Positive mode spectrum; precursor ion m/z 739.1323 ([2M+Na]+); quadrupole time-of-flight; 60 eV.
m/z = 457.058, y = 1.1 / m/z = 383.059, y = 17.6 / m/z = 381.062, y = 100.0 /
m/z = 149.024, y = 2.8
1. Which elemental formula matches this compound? C18H15ClN2O4
2. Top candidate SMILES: O=C(NC1CCN(c2ccc(Cl)cc2)C1=O)c1cccc2c1OCO2
